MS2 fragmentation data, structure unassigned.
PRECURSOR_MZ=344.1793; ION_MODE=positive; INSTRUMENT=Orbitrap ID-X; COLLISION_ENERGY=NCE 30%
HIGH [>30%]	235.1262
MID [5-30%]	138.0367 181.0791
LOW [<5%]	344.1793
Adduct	[M+H]+
Precursor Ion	C19H26N3OS+
Formula	C19H25N3OS
Smiles	C1CC1c1nc(CN2CCCC(COc3cccc(C)n3)C2)cs1
Name	2-({1-[(2-cyclopropyl-1,3-thiazol-4-yl)methyl]piperidin-3-yl}methoxy)-6-methylpyridine
